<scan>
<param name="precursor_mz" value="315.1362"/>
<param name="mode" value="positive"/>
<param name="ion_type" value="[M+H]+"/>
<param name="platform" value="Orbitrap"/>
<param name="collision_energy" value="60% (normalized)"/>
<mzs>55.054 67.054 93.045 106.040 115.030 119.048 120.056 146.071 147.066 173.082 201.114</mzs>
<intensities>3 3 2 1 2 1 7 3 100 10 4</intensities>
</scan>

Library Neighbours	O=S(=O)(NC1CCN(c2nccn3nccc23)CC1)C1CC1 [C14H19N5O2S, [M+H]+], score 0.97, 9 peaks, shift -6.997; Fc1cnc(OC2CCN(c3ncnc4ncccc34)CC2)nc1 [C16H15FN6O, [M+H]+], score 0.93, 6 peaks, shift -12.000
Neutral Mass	314.1291
Formula	C15H15FN6O
Fragments	201.114 C11H13N4+, 173.082 C9H9N4+, 147.066 C7H7N4+, 146.071 C8H8N3+, 120.056 C6H6N3+, 67.054 C5H7+
Name	5-fluoro-2-[(1-{pyrazolo[1,5-a]pyrazin-4-yl}piperidin-4-yl)oxy]pyrimidine
Smiles	Fc1cnc(OC2CCN(c3nccn4nccc34)CC2)nc1
